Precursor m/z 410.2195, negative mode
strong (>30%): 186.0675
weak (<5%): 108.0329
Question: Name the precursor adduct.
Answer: [M-H]-
Question: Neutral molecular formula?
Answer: C22H29N5O3
Question: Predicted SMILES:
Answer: CCC(CC)C(=O)N1CCC(NC(=O)Nc2ccc(Oc3cccnc3)nc2)CC1
Question: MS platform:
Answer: Orbitrap ID-X
Question: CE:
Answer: NCE 30%
